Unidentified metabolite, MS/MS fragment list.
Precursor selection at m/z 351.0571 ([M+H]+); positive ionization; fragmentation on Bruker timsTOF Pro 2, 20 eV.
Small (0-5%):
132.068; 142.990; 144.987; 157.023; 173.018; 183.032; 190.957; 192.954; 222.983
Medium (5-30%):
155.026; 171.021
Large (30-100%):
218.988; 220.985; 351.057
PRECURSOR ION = C16H16ClN2O3S+
FORMULA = C16H15ClN2O3S
GROUPS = benzene ring, imidazole, aryl chloride
SMILES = c1cccc2nc(C)n(S(=O)(=O)c3ccc(Cl)c(OCC)c3)c12
